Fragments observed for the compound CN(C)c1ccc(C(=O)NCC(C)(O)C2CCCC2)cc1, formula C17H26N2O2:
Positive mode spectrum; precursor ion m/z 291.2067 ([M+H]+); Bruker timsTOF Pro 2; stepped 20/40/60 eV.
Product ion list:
77.0397 <3> C6H5+
91.0552 <2> C7H7+
105.0583 <4> C7H7N+
120.0817 <6> C8H10N+
134.0609 <13> C8H8NO+
148.0768 <100> C9H10NO+
165.1029 <6> C9H13N2O+
273.1967 <18> C17H25N2O+
291.2071 <23> C17H27N2O2+
CCS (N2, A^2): 174.4
